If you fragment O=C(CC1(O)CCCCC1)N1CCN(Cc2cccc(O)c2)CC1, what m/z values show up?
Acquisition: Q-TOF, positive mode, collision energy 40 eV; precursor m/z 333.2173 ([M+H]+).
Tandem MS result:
over 30%:
193.134 107.050
5 to 30%:
95.086 87.092 85.076 81.070
up to 5%:
315.208 272.166 192.139 191.118 79.055 77.039
